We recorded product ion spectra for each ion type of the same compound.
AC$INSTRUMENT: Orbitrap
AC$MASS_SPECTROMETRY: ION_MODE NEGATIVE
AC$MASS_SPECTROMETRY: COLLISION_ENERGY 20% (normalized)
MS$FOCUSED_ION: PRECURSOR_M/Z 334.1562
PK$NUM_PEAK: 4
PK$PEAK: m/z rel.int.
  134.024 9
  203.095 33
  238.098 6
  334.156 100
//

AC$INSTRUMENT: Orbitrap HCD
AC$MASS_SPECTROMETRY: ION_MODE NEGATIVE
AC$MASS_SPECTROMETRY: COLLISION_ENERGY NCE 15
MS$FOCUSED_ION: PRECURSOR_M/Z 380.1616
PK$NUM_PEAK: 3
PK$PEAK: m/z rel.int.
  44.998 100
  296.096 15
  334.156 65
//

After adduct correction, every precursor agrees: 335.1635 from 334.1562 as [M-H]-; 335.1634 from 380.1616 as [M+HCOO]-.
Molecular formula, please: C20H21N3O2. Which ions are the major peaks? from the [M-H]- precursor, 238.098 C14H12N3O-; 203.095 C12H13NO2-; 134.024 C7H4NO2-. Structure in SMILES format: c12ccccn1cc(COc1cccc(NC(=O)C3CCCC3)c1)n2.
